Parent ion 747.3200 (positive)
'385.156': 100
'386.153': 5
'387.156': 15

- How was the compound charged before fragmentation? [2M+Na]+
- Which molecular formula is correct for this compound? C19H26N2O3S
- Instrument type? Bruker timsTOF Pro 2
- Energy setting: 20 eV
- Collision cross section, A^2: 255.6
